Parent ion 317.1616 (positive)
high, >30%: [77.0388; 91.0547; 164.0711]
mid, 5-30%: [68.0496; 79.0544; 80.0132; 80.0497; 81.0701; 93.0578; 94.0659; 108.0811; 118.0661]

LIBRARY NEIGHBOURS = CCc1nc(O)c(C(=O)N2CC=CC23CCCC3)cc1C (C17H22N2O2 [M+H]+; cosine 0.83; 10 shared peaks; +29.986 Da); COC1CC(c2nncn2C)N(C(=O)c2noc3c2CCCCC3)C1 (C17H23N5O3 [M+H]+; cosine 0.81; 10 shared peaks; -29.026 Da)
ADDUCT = [M+H]+
CANDIDATE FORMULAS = C9H20N10OS (+0.3 ppm), C16H20N4O3 (+2.5 ppm), C16H28O2S2 (+4.0 ppm), C16H20F4N2 (-6.1 ppm); 36 CHNOPSFCl formulas within 10 ppm
FORMULA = C16H20N4O3
PRECURSOR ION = C16H21N4O3+
NAME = N-[1-(5-methyl-1,2,4-oxadiazol-3-yl)cyclobutyl]-4H,5H,6H,7H,8H-cyclohepta[d][1,2]oxazole-3-carboxamide
SMILES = Cc1nc(C2(NC(=O)c3noc4c3CCCCC4)CCC2)no1
INSTRUMENT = Bruker timsTOF Pro 2
COLLISION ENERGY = 60 eV
CCS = 177.3
